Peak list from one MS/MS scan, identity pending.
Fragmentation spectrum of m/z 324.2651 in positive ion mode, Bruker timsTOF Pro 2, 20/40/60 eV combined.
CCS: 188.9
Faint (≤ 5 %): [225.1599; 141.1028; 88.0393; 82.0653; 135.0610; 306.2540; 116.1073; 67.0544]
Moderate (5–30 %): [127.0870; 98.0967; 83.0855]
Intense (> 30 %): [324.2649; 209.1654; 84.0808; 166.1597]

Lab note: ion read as [M+H]+, so M = 324.2651 - 1.0073 = 323.2578 Da.
Entry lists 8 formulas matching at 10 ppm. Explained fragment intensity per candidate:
C11H33N9S -0.4 ppm, 30%
C18H33N3O2 +1.7 ppm, 99%
C11H30FN9O +6.5 ppm, 62%
C16H32F3N3 +9.3 ppm, 30%
C14H29N9 +10.0 ppm, 53%
Fragments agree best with C18H33N3O2, which has 4 rings plus double bonds and a +1.7 ppm error.
Annotated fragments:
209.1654 C12H21N2O+, loss of C6H13NO
166.1597 C11H20N+, loss of C7H14N2O2
127.0870 C6H11N2O+, loss of C12H23NO
98.0967 C6H12N+, loss of C12H22N2O2
84.0808 C5H10N+, loss of C13H24N2O2; tetrahydropyridinium (piperidine type)
83.0855 C6H11+, loss of C12H23N3O2
These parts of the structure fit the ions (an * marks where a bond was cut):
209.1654 *C(=O)NC1CCCN(C2CCCCC2)C1
166.1597 *C1CCCN(C2CCCCC2)C1
127.0870 *C(=O)NC1CCCN(*)C1
84.0808 *C1CCCN(*)C1
Confirmed: CN(CC(O)C1CC1)C(=O)NC1CCCN(C2CCCCC2)C1 (C18H33N3O2).
